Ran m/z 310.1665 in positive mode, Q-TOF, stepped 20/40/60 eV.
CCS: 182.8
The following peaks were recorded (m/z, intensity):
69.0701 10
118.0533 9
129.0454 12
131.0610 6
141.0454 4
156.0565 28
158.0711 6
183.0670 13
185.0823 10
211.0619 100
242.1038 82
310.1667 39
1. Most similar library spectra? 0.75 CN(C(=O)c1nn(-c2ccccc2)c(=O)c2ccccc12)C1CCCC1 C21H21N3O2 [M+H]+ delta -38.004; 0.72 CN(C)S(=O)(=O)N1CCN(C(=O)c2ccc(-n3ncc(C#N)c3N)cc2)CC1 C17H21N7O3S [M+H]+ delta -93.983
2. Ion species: [M+H]+
3. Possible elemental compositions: C17H19N5O (+0.9 ppm), C12H19F4N5 (+5.1 ppm), C13H27NO5S (-5.7 ppm); 20 CHNOPSFCl formulas within 10 ppm
4. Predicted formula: C17H19N5O
5. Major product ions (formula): 242.1038 C12H12N5O+; 211.0619 C11H7N4O+; 185.0823 C10H9N4+; 183.0670 C10H7N4+; 156.0565 C9H6N3+
6. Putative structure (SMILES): Nc1c(C#N)cnn1-c1ccc(C(=O)N(C)C(C)C2CC2)cc1
